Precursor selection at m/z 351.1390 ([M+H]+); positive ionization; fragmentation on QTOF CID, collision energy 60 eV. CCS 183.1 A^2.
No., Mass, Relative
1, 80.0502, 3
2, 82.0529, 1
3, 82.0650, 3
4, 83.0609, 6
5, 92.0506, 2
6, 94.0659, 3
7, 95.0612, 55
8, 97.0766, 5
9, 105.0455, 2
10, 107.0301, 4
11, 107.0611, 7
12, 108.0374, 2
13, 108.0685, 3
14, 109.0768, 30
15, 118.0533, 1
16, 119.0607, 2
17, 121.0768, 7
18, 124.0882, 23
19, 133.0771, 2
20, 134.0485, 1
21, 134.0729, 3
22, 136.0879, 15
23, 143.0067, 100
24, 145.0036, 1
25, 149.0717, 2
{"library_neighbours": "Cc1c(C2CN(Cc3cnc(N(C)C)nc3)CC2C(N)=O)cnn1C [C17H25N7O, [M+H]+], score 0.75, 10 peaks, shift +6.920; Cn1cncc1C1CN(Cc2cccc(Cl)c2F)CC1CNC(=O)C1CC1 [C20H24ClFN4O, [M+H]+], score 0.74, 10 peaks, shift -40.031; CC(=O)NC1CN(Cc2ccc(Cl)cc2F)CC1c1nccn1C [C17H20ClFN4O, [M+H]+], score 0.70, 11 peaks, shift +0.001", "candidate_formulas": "C16H27ClO4S (-0.4 ppm), C17H20ClFN4O (+2.2 ppm), C14H26N2O4S2 (-4.8 ppm), C13H26Cl2F2N2O2 (-6.3 ppm), C12H22F4N2O3S (+8.6 ppm); 82 CHNOPSFCl formulas within 10 ppm", "formula": "C17H20ClFN4O", "fragments": "143.0067 C7H5ClF+; 97.0766 C5H9N2+; 83.0609 C4H7N2+", "groups": "amide, secondary amine, benzene ring, pyrrolidine, pyrazole, aryl fluoride, aryl chloride", "smiles": "CN(Cc1c(F)cccc1Cl)C(=O)C1CNCC1c1cnn(C)c1"}
